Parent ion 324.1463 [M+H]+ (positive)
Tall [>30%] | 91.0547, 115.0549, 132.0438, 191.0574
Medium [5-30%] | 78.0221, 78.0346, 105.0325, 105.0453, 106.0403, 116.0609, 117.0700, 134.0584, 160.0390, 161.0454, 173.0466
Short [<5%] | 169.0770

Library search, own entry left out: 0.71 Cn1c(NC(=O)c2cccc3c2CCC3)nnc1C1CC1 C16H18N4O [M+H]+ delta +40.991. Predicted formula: C17H17N5O2. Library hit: 6-(2-hydroxyethyl)-N-[(1R,2S)-2-phenylcyclopropyl]-[1,2,4]triazolo[1,5-a]pyrimidine-2-carboxamide. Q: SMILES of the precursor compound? O=C(NC1CC1c1ccccc1)c1nc2ncc(CCO)cn2n1. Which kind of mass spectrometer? Bruker timsTOF Pro 2. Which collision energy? 60 eV.
